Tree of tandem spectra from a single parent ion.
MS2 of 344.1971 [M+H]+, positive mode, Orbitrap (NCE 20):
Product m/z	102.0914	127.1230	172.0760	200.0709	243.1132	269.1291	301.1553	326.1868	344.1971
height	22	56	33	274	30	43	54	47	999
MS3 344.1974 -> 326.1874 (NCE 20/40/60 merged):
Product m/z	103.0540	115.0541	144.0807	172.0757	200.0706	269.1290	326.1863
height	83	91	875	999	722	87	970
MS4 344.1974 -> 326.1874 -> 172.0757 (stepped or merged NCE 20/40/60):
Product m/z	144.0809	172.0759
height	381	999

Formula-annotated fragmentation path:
C19H26N3O3+ -(H2O)-> C19H24N3O2+ -(C8H14N2O)-> C11H10NO+
Q: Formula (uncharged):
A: C19H25N3O3
Q: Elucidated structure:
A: Cc1c(C(=O)N2CCN(CC(C)O)CC2)c2ccccc2n(C)c1=O
